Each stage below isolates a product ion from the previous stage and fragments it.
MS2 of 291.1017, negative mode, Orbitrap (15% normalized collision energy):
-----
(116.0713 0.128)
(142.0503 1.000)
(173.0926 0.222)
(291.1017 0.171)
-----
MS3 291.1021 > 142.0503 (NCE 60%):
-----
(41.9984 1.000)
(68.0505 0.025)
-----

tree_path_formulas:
C11H19N2O5S- -(C5H11NO2S)-> C6H8NO3-
adduct: [M-H]-
formula: C11H20N2O5S
smiles: CN(C(=O)NC(C(=O)O)C(C)C)C1CCS(=O)(=O)C1
